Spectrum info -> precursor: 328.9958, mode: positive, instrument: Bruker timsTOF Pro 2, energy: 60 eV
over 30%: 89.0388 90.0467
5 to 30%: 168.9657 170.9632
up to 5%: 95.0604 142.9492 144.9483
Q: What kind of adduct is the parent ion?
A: [M+H]+
Q: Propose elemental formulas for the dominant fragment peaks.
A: 168.9657 C7H6Br+, 90.0467 C7H6+, 89.0388 C7H5+
Q: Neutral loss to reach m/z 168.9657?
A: C5H8N2O2S
Q: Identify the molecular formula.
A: C12H13BrN2O2S
Q: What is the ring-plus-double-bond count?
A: 7
Q: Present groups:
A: benzene ring; pyrazole; aryl bromide
Q: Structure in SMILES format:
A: c1(C)cc(C)n(S(=O)(=O)c2ccc(Br)cc2C)n1
Q: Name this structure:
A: 1-(4-bromo-2-methylbenzenesulfonyl)-3,5-dimethyl-1H-pyrazole
